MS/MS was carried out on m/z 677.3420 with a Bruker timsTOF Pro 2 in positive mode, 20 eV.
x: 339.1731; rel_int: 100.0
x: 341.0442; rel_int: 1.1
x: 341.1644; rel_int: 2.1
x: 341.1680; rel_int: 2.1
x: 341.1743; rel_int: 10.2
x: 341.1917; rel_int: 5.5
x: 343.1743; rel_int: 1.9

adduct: [2M+H]+
neutral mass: 338.1664
formula: C17H26N2O3S
fragments: 339.1731 C17H27N2O3S+
